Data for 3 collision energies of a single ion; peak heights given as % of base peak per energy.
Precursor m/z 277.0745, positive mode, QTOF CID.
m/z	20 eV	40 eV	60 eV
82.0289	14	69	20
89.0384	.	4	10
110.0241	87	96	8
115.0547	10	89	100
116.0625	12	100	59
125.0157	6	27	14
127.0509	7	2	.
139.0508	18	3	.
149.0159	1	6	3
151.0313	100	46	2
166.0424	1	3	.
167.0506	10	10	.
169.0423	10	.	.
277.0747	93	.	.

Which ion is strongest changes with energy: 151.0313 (C9H8Cl+) at the low end, 115.0547 (C9H7+) at the high end.
{"adduct": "[M+H]+", "fragments": "151.0313 C9H8Cl+; 139.0508 C6H7N2O2+; 125.0157 C7H6Cl+; 116.0625 C9H8+; 115.0547 C9H7+; 110.0241 C5H4NO2+; 82.0289 C4H4NO+", "formula": "C14H13ClN2O2", "smiles": "Cc1cc(C(=O)NC2CC2c2cccc(Cl)c2)on1"}
